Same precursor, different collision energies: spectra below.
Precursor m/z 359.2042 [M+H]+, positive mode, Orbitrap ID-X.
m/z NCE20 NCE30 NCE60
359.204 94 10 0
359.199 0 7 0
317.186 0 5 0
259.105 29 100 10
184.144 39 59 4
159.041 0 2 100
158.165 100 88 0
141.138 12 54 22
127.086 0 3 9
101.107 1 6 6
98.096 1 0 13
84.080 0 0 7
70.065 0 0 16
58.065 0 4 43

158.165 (C8H20N3+) is most intense at low collision energy but is overtaken by 159.041 (C8H6F3+) at high collision energy.
{"fragments": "259.105 C12H14F3N2O+; 184.144 C9H18N3O+; 159.041 C8H6F3+; 158.165 C8H20N3+; 141.138 C8H17N2+; 98.096 C6H12N+; 70.065 C4H8N+; 58.065 C3H8N+", "formula": "C17H25F3N4O", "smiles": "CC(CN1CCN(C)CC1)NC(=O)NCc1cccc(C(F)(F)F)c1"}
